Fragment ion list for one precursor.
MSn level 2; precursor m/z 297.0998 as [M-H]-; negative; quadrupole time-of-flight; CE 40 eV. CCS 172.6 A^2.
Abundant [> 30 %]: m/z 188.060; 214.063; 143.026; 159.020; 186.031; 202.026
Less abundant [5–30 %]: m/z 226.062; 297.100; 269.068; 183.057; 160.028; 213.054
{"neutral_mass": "298.1066", "precursor_ion": "C15H13N4O3-", "neutral_losses": "C2H4 (ethylene) to 269.068", "formula": "C15H14N4O3", "rdbe": "11", "groups": "benzene ring, pyrimidine", "smiles": "CCn1c(=O)[nH]c2cc(-c3nc(C4CC4)no3)ccc2c1=O"}
